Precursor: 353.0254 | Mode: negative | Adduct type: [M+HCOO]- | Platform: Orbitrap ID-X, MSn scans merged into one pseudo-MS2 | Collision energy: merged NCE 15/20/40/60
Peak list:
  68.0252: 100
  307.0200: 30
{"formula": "C12H13BrN4O", "precursor_ion": "C13H14BrN4O3-", "fragments": "307.0200 C12H12BrN4O-; 68.0252 C2H2N3-", "smiles": "CC(Cn1cncn1)C(=O)Nc1ccc(Br)cc1"}
